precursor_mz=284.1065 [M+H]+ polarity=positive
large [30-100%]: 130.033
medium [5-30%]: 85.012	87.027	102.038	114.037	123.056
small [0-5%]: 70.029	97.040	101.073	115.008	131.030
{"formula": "C12H17N3O3S", "groups": "methoxy, thiazole", "smiles": "COC(C)c1noc(CCn2c(C)c(C)sc2=O)n1", "name": "3-{2-[3-(1-methoxyethyl)-1,2,4-oxadiazol-5-yl]ethyl}-4,5-dimethyl-2,3-dihydro-1,3-thiazol-2-one", "instrument": "Bruker timsTOF Pro 2", "collision_energy": "60 eV", "ccs": "160.9"}
